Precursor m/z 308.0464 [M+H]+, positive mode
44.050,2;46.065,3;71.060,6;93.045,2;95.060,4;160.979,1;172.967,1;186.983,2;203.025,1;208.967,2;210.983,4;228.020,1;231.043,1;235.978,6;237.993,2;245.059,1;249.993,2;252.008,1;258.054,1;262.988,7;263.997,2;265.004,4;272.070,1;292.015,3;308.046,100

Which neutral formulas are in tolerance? C8H16ClF2N3OS2 (0.0 ppm), C13H11Cl2N5 (-0.1 ppm), C8H16ClFNO6P (+1.1 ppm), C10H11ClF5NO2 (-2.4 ppm), C11H6F5N3O2 (+3.6 ppm); 35 CHNOPSFCl formulas within 5 ppm. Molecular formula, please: C13H11Cl2N5. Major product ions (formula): 292.015 C12H8Cl2N5+; 265.004 C11H7Cl2N4+; 262.988 C11H5Cl2N4+. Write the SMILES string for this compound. CN(C)c1ncnc2c1cnn2-c1ccc(Cl)c(Cl)c1. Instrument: Orbitrap ID-X. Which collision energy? stepped or merged NCE 20/60.
